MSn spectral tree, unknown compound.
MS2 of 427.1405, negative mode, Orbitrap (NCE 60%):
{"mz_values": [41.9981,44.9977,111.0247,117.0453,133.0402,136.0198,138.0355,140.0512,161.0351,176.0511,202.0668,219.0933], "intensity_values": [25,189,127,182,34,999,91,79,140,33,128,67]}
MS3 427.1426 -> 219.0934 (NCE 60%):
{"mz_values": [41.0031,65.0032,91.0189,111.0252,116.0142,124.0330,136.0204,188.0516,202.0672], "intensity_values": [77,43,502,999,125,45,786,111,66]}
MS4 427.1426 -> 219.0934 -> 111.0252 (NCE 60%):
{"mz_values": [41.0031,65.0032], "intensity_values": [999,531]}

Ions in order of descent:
C21H20FN4O5- -(C9H8N2O4)-> C12H12FN2O-
How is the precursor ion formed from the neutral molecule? [M+HCOO]-
Best-fit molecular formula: C20H19FN4O3
SMILES: O=C(NCC(=O)N1CCC(c2noc3cc(F)ccc23)CC1)c1cccnc1
